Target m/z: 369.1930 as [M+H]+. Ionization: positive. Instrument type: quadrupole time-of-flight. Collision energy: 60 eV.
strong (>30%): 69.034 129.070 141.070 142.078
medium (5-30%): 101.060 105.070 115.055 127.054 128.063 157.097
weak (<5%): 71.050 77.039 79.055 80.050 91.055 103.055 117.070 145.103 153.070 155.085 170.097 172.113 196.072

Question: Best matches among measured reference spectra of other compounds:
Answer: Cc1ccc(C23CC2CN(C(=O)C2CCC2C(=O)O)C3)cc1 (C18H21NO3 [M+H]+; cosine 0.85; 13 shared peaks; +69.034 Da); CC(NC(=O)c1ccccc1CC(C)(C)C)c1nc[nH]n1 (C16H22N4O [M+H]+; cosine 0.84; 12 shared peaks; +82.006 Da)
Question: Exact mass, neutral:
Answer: 368.1848
Question: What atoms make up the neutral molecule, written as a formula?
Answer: C20H24N4O3
Question: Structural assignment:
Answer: COC1COCC1n1cc(C(=O)N2CC=C(c3ccccc3C)CC2)nn1
